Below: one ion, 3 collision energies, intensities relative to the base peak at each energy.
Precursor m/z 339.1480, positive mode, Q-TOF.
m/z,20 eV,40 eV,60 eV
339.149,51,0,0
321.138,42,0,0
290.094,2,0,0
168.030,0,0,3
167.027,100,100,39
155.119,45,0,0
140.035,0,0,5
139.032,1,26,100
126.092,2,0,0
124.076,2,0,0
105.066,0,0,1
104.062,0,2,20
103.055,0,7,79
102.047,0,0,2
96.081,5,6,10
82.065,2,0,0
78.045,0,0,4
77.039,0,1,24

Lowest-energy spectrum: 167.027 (C9H8ClO+) on top. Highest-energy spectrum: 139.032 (C8H8Cl+) on top.
In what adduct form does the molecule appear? [M+H]+. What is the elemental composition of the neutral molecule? C17H23ClN2O3. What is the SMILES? CNC(=O)CC1(O)CCCN(C(=O)c2cc(C)c(Cl)cc2C)C1.
